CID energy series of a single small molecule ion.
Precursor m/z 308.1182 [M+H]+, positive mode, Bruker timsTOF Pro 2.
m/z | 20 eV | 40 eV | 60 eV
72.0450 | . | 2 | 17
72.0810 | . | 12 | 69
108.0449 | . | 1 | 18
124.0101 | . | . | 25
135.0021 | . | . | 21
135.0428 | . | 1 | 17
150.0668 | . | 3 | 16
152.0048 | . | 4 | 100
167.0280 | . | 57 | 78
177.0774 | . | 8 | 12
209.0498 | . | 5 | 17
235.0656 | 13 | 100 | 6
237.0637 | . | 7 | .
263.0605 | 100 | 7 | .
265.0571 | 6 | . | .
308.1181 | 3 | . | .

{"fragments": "263.0605 C11H11N4O2S+, 235.0656 C10H11N4OS+, 209.0498 C8H9N4OS+, 177.0774 C8H9N4O+, 108.0449 C6H6NO+, 72.0810 C4H10N+, 72.0450 C3H6NO+", "formula": "C13H17N5O2S", "smiles": "c1(-n2cnnc2SC(C)C(=O)N(C)C)ccc(OC)nc1"}
